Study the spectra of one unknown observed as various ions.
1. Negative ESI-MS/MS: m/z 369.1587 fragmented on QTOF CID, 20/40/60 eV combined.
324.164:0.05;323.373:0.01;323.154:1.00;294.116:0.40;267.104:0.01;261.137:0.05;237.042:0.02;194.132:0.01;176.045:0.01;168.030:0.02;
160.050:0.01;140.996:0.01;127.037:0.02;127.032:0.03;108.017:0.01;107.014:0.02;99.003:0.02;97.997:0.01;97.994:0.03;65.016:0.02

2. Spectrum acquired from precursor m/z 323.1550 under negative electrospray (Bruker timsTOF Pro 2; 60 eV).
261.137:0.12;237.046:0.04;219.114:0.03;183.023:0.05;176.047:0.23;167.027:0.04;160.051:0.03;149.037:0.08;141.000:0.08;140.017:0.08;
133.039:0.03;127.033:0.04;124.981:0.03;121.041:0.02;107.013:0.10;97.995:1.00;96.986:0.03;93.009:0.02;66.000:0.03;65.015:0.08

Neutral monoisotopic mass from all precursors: 324.1605 from 369.1587 as [M+HCOO]-, 324.1623 from 323.1550 as [M-H]-.
Formula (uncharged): C15H24N4O2S
Which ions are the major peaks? from the [M+HCOO]- precursor, 324.164 C15H24N4O2S-; 323.154 C15H23N4O2S-
Structural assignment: CCNc1ncc(C(=O)NC2CCC(=O)NC2C(C)(C)C)s1
